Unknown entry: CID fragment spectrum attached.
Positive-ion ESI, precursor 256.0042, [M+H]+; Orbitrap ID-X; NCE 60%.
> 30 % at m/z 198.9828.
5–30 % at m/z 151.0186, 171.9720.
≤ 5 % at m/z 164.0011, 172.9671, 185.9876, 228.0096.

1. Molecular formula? C10H7Cl2N3O
2. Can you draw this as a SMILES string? c12c(ccc(Cl)c1Cl)NC1=NC(=O)CN1C2
3. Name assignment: anagrelide
